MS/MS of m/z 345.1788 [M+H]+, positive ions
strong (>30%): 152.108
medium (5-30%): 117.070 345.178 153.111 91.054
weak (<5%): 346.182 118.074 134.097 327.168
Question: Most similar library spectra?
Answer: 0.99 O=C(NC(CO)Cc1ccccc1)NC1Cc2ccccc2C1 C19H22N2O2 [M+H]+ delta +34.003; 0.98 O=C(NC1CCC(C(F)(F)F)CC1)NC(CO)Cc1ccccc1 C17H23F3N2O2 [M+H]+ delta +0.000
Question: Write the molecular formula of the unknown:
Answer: C17H23F3N2O2
Question: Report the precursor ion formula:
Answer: C17H24F3N2O2+
Question: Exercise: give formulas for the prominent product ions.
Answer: 117.070 C9H9+, 91.054 C7H7+
Question: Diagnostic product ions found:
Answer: 91.054 = benzyl/tropylium
Question: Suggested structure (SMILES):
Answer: O=C(NC(CO)Cc1ccccc1)NC1CCCC(C(F)(F)F)C1
Question: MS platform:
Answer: Bruker timsTOF Pro 2
Question: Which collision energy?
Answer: 20 eV
Question: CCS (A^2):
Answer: 175.2
